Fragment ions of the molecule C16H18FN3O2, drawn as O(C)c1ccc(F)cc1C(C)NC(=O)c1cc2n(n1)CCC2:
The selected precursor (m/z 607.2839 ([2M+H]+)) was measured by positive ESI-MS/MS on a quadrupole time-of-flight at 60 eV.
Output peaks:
103.0536 34
135.0555 583
152.0822 160
153.0715 999
Collision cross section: 243.2
